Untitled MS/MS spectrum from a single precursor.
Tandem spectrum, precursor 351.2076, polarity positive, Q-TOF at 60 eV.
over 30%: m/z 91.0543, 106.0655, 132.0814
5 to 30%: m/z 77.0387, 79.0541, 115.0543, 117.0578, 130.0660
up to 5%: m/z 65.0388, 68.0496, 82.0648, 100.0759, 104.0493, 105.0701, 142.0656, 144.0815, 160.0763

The [M+H]+ assignment implies a neutral mass of 351.2076 - 1.0073 = 350.2003 Da.
Accurate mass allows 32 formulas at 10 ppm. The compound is C22H26N2O2 (+2.6 ppm, 11 rings plus double bonds).
The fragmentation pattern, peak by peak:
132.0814 C9H10N+, loss of C13H17NO2
130.0660 C9H8N+, loss of C13H19NO2
117.0578 C8H7N+, loss of C14H20NO2
106.0655 C7H8N+, loss of C15H19NO2
91.0543 C7H7+, loss of C15H20N2O2; benzyl/tropylium
Conclusion: 3-{3-[(benzyloxy)methyl]pyrrolidin-1-yl}-2,3,4,5-tetrahydro-1H-1-benzazepin-2-one, C22H26N2O2, O=C1Nc2ccccc2CCC1N1CCC(COCc2ccccc2)C1.
Isomeric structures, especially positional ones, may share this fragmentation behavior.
